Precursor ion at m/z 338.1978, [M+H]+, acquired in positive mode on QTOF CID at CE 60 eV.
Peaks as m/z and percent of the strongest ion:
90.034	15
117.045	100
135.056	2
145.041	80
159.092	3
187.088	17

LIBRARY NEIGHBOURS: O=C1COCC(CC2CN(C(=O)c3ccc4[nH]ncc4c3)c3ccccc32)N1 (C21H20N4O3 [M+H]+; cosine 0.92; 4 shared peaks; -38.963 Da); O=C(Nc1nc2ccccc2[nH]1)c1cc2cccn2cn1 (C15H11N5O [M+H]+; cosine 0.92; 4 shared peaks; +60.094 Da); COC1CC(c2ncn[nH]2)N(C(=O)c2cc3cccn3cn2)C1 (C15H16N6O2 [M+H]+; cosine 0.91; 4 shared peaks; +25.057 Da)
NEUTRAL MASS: 337.1903
CANDIDATE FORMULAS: C19H23N5O (+0.8 ppm), C15H29ClFN3O2 (-8.0 ppm), C11H24FN7O4 (+9.3 ppm); 23 CHNOPSFCl formulas within 10 ppm
FORMULA: C19H23N5O
FRAGMENTS: 187.088 C11H11N2O+, 145.041 C8H5N2O+, 117.045 C7H5N2+, 90.034 C6H4N+
SMILES: CC(C)n1cnc2cc(C(=O)N3CCCC(c4ccn[nH]4)C3)ccc21
NAME: 1-(propan-2-yl)-5-[3-(1H-pyrazol-5-yl)piperidine-1-carbonyl]-1H-1,3-benzodiazole
